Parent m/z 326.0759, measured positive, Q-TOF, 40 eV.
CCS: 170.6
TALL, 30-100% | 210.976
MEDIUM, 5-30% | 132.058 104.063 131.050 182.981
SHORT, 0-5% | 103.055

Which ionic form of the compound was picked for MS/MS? [M+H]+
Anyone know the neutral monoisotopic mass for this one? 325.0677
Fragment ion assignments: 210.976 C9H8BrO+; 182.981 C8H8Br+; 132.058 C9H8O+; 131.050 C9H7O+; 104.063 C8H8+
Looking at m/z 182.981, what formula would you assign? C8H8Br+
Neutral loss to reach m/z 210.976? C6H13NO
Which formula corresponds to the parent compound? C15H20BrNO2
Suggested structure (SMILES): OC1CCC(NCc2cc(Br)cc3c2OCC3)CC1
